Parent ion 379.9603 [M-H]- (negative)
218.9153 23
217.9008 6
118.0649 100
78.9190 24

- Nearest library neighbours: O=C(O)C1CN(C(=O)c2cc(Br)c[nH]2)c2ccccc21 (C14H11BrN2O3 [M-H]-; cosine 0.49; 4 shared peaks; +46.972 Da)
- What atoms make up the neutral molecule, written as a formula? C15H12BrNO4S
- Fragment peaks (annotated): 118.0649 C8H8N-, 78.9190 Br-
- Name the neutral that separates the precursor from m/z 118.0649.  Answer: C7H3BrO4S
- Which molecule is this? 2-bromo-5-(2,3-dihydro-1H-indole-1-sulfonyl)benzoic acid
- What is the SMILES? O=C(O)c1cc(S(=O)(=O)N2CCc3ccccc32)ccc1Br
- Instrument: Bruker timsTOF Pro 2
- Energy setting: 40 eV
- CCS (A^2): 173.5
